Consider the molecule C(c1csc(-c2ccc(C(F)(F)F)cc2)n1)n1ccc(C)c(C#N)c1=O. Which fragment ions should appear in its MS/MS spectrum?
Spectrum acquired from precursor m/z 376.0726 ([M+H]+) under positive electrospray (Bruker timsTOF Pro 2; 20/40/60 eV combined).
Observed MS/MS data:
INTENSE (over 30%): 242.0253 [C11H7F3NS+]. MODERATE (5 to 30%): 70.9955, 376.0734 [C18H13F3N3OS+]. FAINT (up to 5%): 172.0374.
